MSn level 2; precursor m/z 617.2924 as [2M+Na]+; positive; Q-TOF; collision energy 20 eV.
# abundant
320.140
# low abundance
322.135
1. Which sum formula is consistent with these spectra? C14H23N3O2S
2. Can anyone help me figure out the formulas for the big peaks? 320.140 C14H23N3NaO2S+
